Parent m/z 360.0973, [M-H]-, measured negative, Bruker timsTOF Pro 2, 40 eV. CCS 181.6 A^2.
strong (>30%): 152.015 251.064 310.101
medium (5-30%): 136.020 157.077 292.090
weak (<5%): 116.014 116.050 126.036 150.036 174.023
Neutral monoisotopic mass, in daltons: 361.1038. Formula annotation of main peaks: 310.101 C17H13FN3O2-; 251.064 C12H9F2N2O2-; 157.077 C10H9N2-; 152.015 C7H3FNO2-; 136.020 C7H3FNO-; 116.014 C7H2NO-. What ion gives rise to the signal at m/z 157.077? C10H9N2-. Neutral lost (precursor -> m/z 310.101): CF2. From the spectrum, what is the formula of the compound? C18H14F3N3O2. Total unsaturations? 12. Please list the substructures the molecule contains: amide; benzene ring; pyrazole; aryl fluoride. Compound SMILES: Cc1nn(-c2ccccc2)cc1C(=O)Nc1ccc(F)cc1OC(F)F. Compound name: N-[2-(difluoromethoxy)-4-fluorophenyl]-3-methyl-1-phenyl-1H-pyrazole-4-carboxamide.
